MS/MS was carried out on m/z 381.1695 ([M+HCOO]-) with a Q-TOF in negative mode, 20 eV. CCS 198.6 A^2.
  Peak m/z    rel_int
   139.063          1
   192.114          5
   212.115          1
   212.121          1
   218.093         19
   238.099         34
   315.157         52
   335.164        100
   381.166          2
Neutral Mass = 336.1710
Formula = C15H21FN6O2
Precursor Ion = C16H22FN6O4-
Fragments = 335.164 C15H20FN6O2-, 315.157 C15H19N6O2-, 238.099 C11H13FN3O2-, 218.093 C11H12N3O2-, 192.114 C10H14N3O-
Neutral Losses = CH2O2 (formic acid from the adduct) to 335.164
Smiles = n1(C)cc(NC(=O)NCC2CC(F)CN2Cc2cc(C)no2)cn1
